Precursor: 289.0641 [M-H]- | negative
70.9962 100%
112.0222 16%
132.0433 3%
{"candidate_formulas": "C9H15ClN6OS (-1.0 ppm), C14H14N2O3S (-3.9 ppm), C11H16Cl2N4O (+4.3 ppm), C10H15F4O3P (+6.5 ppm); 55 CHNOPSFCl formulas within 10 ppm", "formula": "C14H14N2O3S", "fragments": "112.0222 C5H6NS-", "smiles": "Cc1nc(C)c(C(=O)Nc2cccc(CC(=O)O)c2)s1", "instrument": "Bruker timsTOF Pro 2", "collision_energy": "60 eV", "ccs": "170.2"}
